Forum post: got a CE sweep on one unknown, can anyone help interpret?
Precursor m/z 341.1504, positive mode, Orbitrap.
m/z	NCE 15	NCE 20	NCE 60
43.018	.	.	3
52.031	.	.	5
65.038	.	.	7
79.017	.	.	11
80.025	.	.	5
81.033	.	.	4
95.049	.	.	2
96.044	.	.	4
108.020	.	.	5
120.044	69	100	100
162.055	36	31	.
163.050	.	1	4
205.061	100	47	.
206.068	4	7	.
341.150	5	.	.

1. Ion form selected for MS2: [M+H]+
2. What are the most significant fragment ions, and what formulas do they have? 205.061 C10H9N2O3+; 79.017 C5H3O+
3. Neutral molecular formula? C19H20N2O4
4. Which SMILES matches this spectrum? CCCc1ccc(OCc2ccc(C(=O)Nc3cc(C)on3)o2)cc1
